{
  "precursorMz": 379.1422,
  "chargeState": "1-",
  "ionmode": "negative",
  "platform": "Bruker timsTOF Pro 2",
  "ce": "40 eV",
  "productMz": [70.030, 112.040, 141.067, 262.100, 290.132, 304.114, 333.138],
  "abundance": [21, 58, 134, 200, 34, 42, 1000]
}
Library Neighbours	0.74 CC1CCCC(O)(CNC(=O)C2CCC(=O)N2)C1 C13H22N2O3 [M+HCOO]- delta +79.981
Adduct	[M+HCOO]-
Neutral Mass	334.1448
Candidate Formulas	C12H18N10S (+1.0 ppm), C18H23ClN2O2 (-2.4 ppm), C14H24FN2O4P (-5.3 ppm), C9H24F2N6OS2 (+5.7 ppm), C9H22N10S2 (-9.1 ppm); 55 CHNOPSFCl formulas within 10 ppm
Formula	C18H23ClN2O2
Fragments	333.138 C18H22ClN2O2-; 304.114 C17H19ClNO2-; 262.100 C15H17ClNO-; 141.067 C6H9N2O2-; 112.040 C5H6NO2-
Rdbe	8
Groups	amide, lactam, benzene ring, aryl chloride
Smiles	O=C1CCC(C(=O)NC2CCCC(c3cccc(Cl)c3)C2)CN1
